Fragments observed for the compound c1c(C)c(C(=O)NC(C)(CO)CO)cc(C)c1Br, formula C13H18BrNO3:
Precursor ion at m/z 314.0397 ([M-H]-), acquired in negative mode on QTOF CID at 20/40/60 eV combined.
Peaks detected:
78.920 : 65 <Br->; 182.981 : 10 <C8H8Br->; 225.987 : 9 <C9H9BrNO->; 226.971 : 32; 266.019 : 32 <C12H13BrNO->; 282.013 : 18 <C12H13BrNO2->; 314.040 : 100 <C13H17BrNO3->
Collision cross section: 166.7
